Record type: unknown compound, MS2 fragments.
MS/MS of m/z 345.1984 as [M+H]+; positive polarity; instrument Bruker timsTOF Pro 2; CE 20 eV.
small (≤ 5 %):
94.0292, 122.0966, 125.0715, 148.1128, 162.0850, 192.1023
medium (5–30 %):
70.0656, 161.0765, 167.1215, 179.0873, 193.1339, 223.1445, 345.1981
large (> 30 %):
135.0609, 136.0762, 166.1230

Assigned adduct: [M+H]+. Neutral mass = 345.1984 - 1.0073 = 344.1911 Da.
Elemental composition C20H25FN2O2 (+3.2 ppm, RDBE 9), picked from 39 formulas within 10 ppm.
Fragment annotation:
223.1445 C12H19N2O2+, loss of C8H7F
193.1339 C11H17N2O+, loss of C9H9FO
179.0873 C11H12FO+, loss of C9H14N2O
161.0765 C11H10F+, loss of C9H16N2O2
136.0762 C8H10NO+, loss of C12H16FNO
135.0609 C9H8F+, loss of C11H18N2O2
70.0656 C4H8N+, loss of C16H18FNO2
Here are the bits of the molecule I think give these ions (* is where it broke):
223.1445 *OCCC(*)N(C)C(=O)c1cccn1C(C)C
179.0873 *C1CCOC(c2ccc(F)cc2)C1
136.0762 *C(=O)c1cccn1C(C)C
Matched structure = N-[2-(4-fluorophenyl)oxan-4-yl]-N-methyl-1-(propan-2-yl)-1H-pyrrole-2-carboxamide, C20H25FN2O2, CC(C)n1cccc1C(=O)N(C)C1CCOC(c2ccc(F)cc2)C1
